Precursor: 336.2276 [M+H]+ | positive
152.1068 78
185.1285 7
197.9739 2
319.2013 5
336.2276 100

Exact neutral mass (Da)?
335.2209
Formula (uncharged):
C18H29N3O3
Give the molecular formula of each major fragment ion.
319.2013 C18H27N2O3+; 185.1285 C9H17N2O2+; 152.1068 C9H14NO+
Which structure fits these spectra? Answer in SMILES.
C(=O)(C1CCCO1)N1CCN(C(=O)CC2CC3CCC(C2)N3)CC1
Instrument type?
Orbitrap ID-X
Which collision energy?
NCE 20%
